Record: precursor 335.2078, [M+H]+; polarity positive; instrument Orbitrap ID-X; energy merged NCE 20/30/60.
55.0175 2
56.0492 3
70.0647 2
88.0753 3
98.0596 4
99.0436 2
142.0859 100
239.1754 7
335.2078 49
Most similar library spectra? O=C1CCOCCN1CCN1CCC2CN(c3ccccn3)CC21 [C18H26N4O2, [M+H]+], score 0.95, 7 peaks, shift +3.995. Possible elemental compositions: C17H26N4O3 (+0.1 ppm), C10H26N10OS (-2.0 ppm), C11H27N8O2P (+3.2 ppm), C16H30O7 (+4.1 ppm); 11 CHNOPSFCl formulas within 5 ppm. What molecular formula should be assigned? C17H26N4O3. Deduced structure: O=C1CCOCCN1CCN1CCCC(COc2ncccn2)C1. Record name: 4-(2-{3-[(pyrimidin-2-yloxy)methyl]piperidin-1-yl}ethyl)-1,4-oxazepan-5-one.
